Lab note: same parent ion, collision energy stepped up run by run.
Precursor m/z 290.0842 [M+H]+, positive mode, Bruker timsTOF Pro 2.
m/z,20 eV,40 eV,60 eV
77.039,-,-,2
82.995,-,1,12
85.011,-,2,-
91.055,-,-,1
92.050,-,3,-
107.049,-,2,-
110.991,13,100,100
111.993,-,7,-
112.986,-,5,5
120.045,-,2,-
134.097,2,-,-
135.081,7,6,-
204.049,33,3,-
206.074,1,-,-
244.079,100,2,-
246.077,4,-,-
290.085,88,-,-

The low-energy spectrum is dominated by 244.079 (C14H14NOS+), the high-energy spectrum by 110.991 (C5H3OS+).
Based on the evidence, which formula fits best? C15H15NO3S
Structure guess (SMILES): c1cc(NC(=O)c2cccs2)ccc1C(C)(C)C(=O)O
